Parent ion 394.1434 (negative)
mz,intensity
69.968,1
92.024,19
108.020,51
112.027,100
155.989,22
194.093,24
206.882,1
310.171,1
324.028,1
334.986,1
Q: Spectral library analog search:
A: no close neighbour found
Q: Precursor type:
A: [M-H]-
Q: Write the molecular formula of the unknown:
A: C18H25N3O5S
Q: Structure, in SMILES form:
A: CCCOc1ccc(S(=O)(=O)N2CCC(C3(C)NC(=O)NC3=O)CC2)cc1
Q: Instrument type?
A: Bruker timsTOF Pro 2
Q: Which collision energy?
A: 60 eV
Q: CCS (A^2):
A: 206.3
